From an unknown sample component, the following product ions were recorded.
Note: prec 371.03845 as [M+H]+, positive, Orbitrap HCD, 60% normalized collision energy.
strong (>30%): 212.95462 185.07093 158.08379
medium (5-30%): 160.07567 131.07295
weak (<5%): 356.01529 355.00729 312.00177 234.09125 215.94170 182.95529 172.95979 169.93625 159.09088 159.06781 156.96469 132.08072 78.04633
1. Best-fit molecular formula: C18H15BrN2O2
2. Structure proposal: COc1ccc(Br)cc1C(=O)Nc1cccc2nc(C)ccc12
3. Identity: 5-bromo-2-methoxy-N-(2-methylquinolin-5-yl)benzamide
